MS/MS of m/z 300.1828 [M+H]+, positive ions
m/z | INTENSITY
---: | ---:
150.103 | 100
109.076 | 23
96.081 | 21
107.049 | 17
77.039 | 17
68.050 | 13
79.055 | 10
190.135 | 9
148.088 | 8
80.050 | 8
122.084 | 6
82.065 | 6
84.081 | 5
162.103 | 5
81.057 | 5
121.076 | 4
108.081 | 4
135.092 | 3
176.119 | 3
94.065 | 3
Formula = C16H21N5O
Smiles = N1(c2nc(C)nc(C)c2C)CCC(c2nc(C3CC3)no2)C1
Instrument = Bruker timsTOF Pro 2
Collision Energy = 60 eV
Ccs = 175.0
